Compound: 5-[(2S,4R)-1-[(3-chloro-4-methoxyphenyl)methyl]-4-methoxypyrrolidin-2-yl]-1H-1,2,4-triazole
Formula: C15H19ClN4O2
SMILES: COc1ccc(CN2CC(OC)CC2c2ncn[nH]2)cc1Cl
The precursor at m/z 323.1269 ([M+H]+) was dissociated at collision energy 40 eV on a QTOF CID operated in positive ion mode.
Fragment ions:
STRONG [over 30%]: [155.026 [C8H8ClO+]]
MEDIUM [5 to 30%]: [77.039 [C6H5+] 105.034 [C7H5O+]]
WEAK [up to 5%]: [135.067 [C6H7N4+]]
Collision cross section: 174.3
